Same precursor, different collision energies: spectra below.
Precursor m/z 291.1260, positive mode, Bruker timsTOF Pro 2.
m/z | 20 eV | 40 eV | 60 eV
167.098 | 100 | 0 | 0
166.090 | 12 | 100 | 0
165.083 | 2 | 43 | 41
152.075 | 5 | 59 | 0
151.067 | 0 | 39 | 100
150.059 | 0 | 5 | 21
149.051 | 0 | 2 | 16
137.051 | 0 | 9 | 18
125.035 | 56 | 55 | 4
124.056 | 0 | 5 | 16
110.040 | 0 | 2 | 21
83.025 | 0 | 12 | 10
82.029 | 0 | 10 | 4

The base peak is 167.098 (C9H12FN2+) when the collision energy is low and 151.067 (C8H8FN2+) when it is high.
Adduct	[M+H]+
Formula	C14H15FN4O2
Smiles	Cc1nnc(CC(=O)N2CCN(C)c3cc(F)ccc32)o1
